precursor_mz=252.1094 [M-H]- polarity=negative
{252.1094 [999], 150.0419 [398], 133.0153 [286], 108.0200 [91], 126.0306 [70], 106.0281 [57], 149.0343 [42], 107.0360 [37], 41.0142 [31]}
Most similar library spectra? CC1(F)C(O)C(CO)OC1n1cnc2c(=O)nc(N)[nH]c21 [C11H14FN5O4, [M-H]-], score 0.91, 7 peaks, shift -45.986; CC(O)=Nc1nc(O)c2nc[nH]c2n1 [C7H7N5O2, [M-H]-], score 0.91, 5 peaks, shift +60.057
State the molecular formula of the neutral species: C10H15N5O3
How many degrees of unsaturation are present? 6
Substructures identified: alcohol; imidazole; pyrimidine
Tentative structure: Nc1nc(=O)c2ncn(CC(CO)CCO)c2[nH]1
Q: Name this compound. Omaciclovir
Instrument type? Orbitrap ID-X
Collision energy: NCE 20/45/60 merged
